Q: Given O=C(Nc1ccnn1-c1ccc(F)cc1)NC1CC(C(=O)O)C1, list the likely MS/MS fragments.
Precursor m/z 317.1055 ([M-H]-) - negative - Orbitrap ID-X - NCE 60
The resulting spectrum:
<5%: 44.998; 66.022; 71.013
5-30%: 176.062
>30%: 41.998; 65.014; 114.056
